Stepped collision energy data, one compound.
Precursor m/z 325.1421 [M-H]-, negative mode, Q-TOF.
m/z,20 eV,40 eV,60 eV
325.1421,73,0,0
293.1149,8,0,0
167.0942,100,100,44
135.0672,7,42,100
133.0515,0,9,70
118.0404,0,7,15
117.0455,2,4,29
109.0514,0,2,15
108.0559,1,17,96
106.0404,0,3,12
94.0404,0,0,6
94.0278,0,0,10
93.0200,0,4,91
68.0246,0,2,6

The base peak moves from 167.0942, C7H11N4O-, at the lowest energy to 135.0672, C6H7N4-, at the highest.
Fragments	167.0942 C7H11N4O-, 135.0672 C6H7N4-, 133.0515 C6H5N4-, 118.0404 C6H4N3-, 117.0455 C7H5N2-, 109.0514 C4H5N4-, 108.0559 C5H6N3-, 106.0404 C5H4N3-
Formula	C16H18N6O2
Smiles	COC1CC(c2ncn[nH]2)N(C(=O)Cn2ncc3ccccc32)C1
